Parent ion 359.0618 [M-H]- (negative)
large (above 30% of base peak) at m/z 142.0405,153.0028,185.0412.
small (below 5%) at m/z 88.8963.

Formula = C16H13FN4O3S
Fragments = 142.0405 C8H4N3-
Name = 2-fluoro-5-methanesulfonyl-N-[3-(4H-1,2,4-triazol-3-yl)phenyl]benzamide
Smiles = CS(=O)(=O)c1ccc(F)c(C(=O)Nc2cccc(-c3nnc[nH]3)c2)c1
Instrument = Bruker timsTOF Pro 2
Collision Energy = 60 eV
Ccs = 199.2
